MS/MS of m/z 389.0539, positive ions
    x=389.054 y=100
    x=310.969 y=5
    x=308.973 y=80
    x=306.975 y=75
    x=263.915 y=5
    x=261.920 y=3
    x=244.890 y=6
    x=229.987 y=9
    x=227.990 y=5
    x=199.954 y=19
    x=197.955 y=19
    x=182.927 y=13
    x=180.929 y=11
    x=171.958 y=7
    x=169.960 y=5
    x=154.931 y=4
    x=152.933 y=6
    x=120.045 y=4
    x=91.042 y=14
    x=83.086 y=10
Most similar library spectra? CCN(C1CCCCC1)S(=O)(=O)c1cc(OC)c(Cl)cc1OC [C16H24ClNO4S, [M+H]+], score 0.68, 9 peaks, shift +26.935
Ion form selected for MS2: [M+H]+
Based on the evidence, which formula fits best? C15H21BrN2O3S
Resolved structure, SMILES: CN(C)S(=O)(=O)c1cc(C(=O)NC2CCCCC2)ccc1Br
Known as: 4-bromo-N-cyclohexyl-3-(dimethylsulfamoyl)benzamide
Instrument: Bruker timsTOF Pro 2
Energy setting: stepped 20/40/60 eV
Collision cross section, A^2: 186.5
